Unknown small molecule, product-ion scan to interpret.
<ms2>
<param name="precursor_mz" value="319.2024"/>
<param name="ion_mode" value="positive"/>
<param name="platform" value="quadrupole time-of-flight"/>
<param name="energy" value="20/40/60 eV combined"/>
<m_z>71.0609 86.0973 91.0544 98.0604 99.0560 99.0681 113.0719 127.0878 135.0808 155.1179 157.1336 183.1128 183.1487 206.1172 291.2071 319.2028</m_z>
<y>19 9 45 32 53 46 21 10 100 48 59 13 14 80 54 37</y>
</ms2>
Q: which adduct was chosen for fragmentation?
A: [M+H]+
Q: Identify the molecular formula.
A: C18H26N2O3
Q: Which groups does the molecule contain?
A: amide, lactam, benzene ring, piperazine
Q: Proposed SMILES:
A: CCCCC1C(=O)NCCN1C(=O)C(C)Oc1cccc(C)c1
Q: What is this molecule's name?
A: 3-butyl-4-[2-(3-methylphenoxy)propanoyl]piperazin-2-one
